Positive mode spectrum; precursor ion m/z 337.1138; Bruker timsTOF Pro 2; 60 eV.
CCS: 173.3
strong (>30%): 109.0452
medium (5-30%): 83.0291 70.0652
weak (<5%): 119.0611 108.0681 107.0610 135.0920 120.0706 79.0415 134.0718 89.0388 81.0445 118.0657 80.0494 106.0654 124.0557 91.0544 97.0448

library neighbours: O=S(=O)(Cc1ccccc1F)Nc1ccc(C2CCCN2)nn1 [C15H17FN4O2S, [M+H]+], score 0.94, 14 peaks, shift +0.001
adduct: [M+H]+
neutral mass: 336.1056
formula: C15H17FN4O2S
fragments: 109.0452 C7H6F+, 70.0652 C4H8N+
groups: secondary amine; sulfonamide; benzene ring; pyrrolidine; aryl fluoride
smiles: O=S(=O)(Cc1cccc(F)c1)Nc1ccc(C2CCCN2)nn1
